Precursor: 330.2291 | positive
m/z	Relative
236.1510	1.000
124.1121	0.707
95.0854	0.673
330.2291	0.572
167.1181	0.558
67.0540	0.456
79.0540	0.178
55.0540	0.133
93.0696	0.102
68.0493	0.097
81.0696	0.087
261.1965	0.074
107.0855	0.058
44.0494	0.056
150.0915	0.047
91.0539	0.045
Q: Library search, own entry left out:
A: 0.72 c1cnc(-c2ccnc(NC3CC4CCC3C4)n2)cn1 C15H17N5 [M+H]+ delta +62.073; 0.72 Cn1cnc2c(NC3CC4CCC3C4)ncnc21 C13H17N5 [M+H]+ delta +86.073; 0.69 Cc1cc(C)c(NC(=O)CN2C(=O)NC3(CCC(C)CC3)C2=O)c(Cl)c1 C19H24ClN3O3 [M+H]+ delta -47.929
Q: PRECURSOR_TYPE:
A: [M+H]+
Q: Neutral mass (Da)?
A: 329.2216
Q: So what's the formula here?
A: C18H27N5O
Q: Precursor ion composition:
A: C18H28N5O+
Q: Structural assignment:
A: O=C(NC1CCCC12CC2)N1CC(Cn2cnnc2)C2(CCC2)C1
Q: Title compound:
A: N-{spiro[2.4]heptan-4-yl}-8-[(4H-1,2,4-triazol-4-yl)methyl]-6-azaspiro[3.4]octane-6-carboxamide
Q: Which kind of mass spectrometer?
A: Orbitrap ID-X
Q: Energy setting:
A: merged NCE 20/30/60
